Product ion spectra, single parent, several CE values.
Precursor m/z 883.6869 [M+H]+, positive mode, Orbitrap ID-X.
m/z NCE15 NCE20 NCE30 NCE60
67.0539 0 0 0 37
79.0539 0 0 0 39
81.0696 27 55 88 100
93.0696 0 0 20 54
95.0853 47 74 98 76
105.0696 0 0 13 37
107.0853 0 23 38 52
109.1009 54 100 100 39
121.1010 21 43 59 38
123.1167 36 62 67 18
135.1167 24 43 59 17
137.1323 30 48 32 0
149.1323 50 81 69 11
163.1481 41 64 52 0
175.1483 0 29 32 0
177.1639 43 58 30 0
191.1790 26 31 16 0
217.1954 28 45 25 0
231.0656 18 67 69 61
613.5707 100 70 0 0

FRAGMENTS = 217.1954 C16H25+, 191.1790 C14H23+, 177.1639 C13H21+, 175.1483 C13H19+, 149.1323 C11H17+, 137.1323 C10H17+, 135.1167 C10H15+, 123.1167 C9H15+
FORMULA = C51H94O11
CLASS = Lipids and lipid-like molecules > Prenol lipids > Polyterpenoids
SMILES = CC(C)=CCCC(C)(O)CCCC(C)(O)CCCC(C)(O)CCCC(C)(O)CCCC(C)(O)CCCC(C)=CCCC(C)=CCCC(C)=CCOC1OC(CO)C(O)C(O)C1O
